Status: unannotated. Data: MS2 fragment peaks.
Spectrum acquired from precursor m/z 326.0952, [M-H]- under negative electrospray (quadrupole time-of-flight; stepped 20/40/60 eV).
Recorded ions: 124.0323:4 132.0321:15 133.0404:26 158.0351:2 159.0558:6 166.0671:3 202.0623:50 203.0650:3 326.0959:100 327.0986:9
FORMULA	C17H14FN3O3
NAME	5-(6-fluoro-2,3,4,5-tetrahydro-1,4-benzoxazepine-4-carbonyl)-2,3-dihydro-1H-1,3-benzodiazol-2-one
SMILES	O=C(c1ccc2[nH]c(=O)[nH]c2c1)N1CCOc2cccc(F)c2C1
